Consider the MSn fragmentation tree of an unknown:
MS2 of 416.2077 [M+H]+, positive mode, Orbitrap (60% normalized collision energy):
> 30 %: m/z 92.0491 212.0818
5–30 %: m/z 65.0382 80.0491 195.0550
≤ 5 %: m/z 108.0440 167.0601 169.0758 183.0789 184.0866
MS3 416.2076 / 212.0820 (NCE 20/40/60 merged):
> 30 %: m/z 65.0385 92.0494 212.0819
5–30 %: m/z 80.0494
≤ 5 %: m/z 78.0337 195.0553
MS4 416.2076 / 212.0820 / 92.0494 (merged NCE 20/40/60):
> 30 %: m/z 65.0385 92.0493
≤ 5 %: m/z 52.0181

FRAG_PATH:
C24H26N5O2+, minus C12H16N2O gives C12H10N3O+, minus C6H4N2O gives C6H6N+
Question: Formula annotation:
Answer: C24H25N5O2
Question: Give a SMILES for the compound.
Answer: CC(=O)N1CC(C)(C)c2ccc(NC(=O)c3cccnc3NCc3ccncc3)cc21
